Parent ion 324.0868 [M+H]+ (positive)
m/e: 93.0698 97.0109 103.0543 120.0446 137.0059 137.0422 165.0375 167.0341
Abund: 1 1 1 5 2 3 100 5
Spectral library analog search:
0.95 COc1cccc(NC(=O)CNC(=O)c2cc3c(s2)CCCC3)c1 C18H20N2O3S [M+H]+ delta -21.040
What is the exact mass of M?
323.0792
Possible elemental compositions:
C16H15F2NO2S (+1.1 ppm), C11H19ClN3O4P (-2.0 ppm), C17H14N3O2P (-8.8 ppm); 70 CHNOPSFCl formulas within 10 ppm
Deduce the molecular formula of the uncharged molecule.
C16H15F2NO2S
2D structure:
O=C(Nc1ccccc1OC(F)F)c1cc2c(s1)CCCC2
MS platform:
Bruker timsTOF Pro 2
Energy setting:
40 eV
CCS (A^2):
170.5
